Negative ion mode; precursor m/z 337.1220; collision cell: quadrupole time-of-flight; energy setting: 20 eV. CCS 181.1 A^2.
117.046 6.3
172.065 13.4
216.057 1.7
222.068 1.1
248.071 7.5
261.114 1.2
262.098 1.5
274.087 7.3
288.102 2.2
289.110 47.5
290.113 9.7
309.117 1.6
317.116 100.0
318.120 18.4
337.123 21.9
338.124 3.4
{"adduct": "[M-H]-", "neutral_mass": "338.1291", "formula": "C17H15FN6O", "neutral_losses": "FH (hydrogen fluoride) to 317.116", "groups": "amide; benzene ring; pyridine; aryl fluoride", "smiles": "Cc1ccc(C(=O)Nc2cc(-n3nnnc3C3CC3)ccc2F)cn1", "name": "N-[5-(5-cyclopropyl-1H-1,2,3,4-tetrazol-1-yl)-2-fluorophenyl]-6-methylpyridine-3-carboxamide"}
